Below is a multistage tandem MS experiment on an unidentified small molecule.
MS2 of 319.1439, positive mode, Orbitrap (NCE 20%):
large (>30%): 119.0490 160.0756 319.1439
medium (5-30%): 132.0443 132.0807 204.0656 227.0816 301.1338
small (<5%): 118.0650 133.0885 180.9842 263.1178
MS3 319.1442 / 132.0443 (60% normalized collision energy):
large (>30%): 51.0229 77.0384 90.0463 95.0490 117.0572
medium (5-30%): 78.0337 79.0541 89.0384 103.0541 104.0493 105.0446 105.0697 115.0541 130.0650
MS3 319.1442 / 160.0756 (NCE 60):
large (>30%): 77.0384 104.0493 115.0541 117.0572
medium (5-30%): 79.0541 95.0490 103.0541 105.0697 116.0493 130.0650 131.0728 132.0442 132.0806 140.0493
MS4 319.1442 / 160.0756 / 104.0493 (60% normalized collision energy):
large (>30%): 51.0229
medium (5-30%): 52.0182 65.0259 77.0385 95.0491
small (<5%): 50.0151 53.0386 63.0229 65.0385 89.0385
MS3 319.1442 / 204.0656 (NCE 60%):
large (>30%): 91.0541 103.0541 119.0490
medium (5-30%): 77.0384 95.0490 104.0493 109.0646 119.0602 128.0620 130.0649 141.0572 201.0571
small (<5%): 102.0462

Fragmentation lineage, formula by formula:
C20H19N2O2+, minus C12H13NO gives C8H6NO+
C20H19N2O2+, minus C10H9NO gives C10H10NO+, minus C3H4O gives C7H6N+
{"adduct": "[M+H]+", "formula": "C20H18N2O2", "name": "1-{[5-(4-methylphenyl)-3-isoxazolyl]carbonyl}-1,2,3,4-tetrahydroquinoline", "smiles": "N1(C(=O)c2cc(-c3ccc(C)cc3)on2)CCCc2ccccc21"}
